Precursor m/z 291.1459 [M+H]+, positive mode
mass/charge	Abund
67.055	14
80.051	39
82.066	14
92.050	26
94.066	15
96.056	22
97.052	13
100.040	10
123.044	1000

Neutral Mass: 290.1379
Candidate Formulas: C14H18N4O3 (+2.5 ppm), C8H20F2N4O5 (-5.4 ppm), C11H22N4O3S (-9.1 ppm), C9H16F2N8O (-10.0 ppm); 19 CHNOPSFCl formulas within 10 ppm
Formula: C14H18N4O3
Precursor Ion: C14H19N4O3+
Fragments: 123.044 C7H7O2+, 80.051 C5H6N+
Smiles: COC1CN(C(=O)c2oc(C)cc2C)CC1c1c[nH]nn1
Instrument: Bruker timsTOF Pro 2
Collision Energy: 40 eV
Ccs: 165.5
